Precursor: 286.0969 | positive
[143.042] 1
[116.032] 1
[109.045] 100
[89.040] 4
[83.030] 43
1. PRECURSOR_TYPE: [M+H]+
2. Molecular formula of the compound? C13H11F4N3
3. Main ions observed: 109.045 C7H6F+; 89.040 C7H5+
4. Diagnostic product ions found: 109.045 = fluorobenzyl
5. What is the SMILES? Cc1cc(C(F)(F)F)nc(NCc2cccc(F)c2)n1
6. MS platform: Bruker timsTOF Pro 2
7. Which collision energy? 60 eV
8. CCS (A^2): 157.7
